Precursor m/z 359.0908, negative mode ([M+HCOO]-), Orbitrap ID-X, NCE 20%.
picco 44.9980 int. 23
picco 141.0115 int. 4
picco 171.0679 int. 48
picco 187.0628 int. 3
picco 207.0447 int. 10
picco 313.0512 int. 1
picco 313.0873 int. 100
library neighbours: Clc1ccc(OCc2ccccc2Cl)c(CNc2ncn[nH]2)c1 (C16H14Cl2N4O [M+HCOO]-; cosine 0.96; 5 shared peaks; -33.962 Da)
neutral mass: 314.0934
formula: C16H15ClN4O
precursor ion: C17H16ClN4O3-
neutral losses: CH2O2 (formic acid from the adduct) to 313.0873
smiles: Clc1cccc(COc2ccccc2CNc2ncn[nH]2)c1
